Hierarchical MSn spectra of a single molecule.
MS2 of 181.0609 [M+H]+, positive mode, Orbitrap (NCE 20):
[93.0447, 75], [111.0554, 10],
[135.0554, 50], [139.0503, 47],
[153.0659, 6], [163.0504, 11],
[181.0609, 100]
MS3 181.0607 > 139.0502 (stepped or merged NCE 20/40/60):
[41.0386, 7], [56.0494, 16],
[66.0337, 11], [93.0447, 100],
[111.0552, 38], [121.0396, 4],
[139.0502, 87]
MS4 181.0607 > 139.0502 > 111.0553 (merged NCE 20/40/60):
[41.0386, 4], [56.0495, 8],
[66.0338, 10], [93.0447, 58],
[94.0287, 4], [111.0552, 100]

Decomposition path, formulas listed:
C8H9N2O3+ -(C2H2O)-> C6H7N2O2+ -(CO)-> C5H7N2O+
What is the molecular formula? C8H8N2O3. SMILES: CC(=O)Nc1cccc(C(=O)O)n1. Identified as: 6-Acetamidopicolinic acid.
